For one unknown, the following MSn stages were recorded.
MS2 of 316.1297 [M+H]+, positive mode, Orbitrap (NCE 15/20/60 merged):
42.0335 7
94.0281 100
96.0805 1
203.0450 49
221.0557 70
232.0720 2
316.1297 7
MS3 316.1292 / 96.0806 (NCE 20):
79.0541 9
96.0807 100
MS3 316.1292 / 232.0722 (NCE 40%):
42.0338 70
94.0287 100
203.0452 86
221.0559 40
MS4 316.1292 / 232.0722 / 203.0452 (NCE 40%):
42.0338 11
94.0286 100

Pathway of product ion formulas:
C16H18N3O4+, minus C10H8N2O4 gives C6H10N+
C16H18N3O4+, minus C5H8O gives C11H10N3O3+, minus CH3N gives C10H7N2O3+
{"formula": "C16H17N3O4", "smiles": "Cc1nc(-c2ccco2)[nH]c(=O)c1C(=O)N1CCC2CC2(O)C1"}
